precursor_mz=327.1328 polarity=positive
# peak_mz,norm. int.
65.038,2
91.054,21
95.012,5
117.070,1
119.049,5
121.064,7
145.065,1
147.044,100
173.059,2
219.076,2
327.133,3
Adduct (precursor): [M+H]+
Possible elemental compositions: C12H19N6O3P (-0.3 ppm), C13H27ClN2OS2 (+0.6 ppm), C12H27N2O2PS2 (+1.1 ppm), C18H18N2O4 (-3.5 ppm), C14H14N8O2 (+4.8 ppm); 28 CHNOPSFCl formulas within 5 ppm
Identify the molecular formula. C18H18N2O4
Which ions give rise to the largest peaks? 147.044 C9H7O2+; 121.064 C8H9O+; 119.049 C8H7O+; 91.054 C7H7+
Diagnostic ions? 121.064 = methoxybenzyl; 91.054 = benzyl/tropylium
functional_groups: methoxy; urea; benzene ring; furan
Propose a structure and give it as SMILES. COc1ccc(CNC(=O)NCc2ccc(-c3ccco3)o2)cc1
MS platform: Orbitrap ID-X
CE: stepped or merged NCE 15/20/60
